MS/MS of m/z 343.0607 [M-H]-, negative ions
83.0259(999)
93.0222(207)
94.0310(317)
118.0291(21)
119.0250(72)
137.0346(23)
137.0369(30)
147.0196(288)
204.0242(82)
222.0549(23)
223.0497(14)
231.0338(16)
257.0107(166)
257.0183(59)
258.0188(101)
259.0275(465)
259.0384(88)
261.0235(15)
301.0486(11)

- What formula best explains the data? C16H13ClN4O3
- Propose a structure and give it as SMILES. Cc1nc(C(NC(=O)c2cncc(O)c2)c2ccc(Cl)cc2)no1
- Name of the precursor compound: N-[(4-chlorophenyl)(5-methyl-1,2,4-oxadiazol-3-yl)methyl]-5-hydroxypyridine-3-carboxamide
- MS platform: Bruker timsTOF Pro 2
- Collision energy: 40 eV
- CCS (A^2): 191.3
